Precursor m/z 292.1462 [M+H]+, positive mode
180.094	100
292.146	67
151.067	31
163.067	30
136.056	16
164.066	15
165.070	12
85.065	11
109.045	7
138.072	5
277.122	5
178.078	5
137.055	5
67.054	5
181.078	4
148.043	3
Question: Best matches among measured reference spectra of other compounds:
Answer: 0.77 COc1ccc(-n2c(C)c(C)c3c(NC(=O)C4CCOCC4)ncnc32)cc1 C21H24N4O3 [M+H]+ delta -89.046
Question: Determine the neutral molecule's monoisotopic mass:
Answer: 291.1383
Question: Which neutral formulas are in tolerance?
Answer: C16H22NO2P (+0.4 ppm), C15H18FN3O2 (+2.1 ppm), C10H19ClFN7 (+5.1 ppm), C9H20F3N3O4 (-5.7 ppm), C18H17N3O (+6.0 ppm); 18 CHNOPSFCl formulas within 10 ppm
Question: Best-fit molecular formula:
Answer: C15H18FN3O2
Question: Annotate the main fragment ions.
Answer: 277.122 C14H16FN3O2+; 180.094 C9H11FN3+; 178.078 C9H9FN3+; 138.072 C8H9FN+; 136.056 C8H7FN+; 109.045 C7H6F+; 85.065 C5H9O+; 67.054 C5H7+
Question: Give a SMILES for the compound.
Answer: c1ccc(F)c(C)c1NCc1noc(C2CCOCC2)n1
Question: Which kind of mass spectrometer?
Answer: Bruker timsTOF Pro 2
Question: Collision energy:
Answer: 20/40/60 eV combined
Question: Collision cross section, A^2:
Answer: 171.3
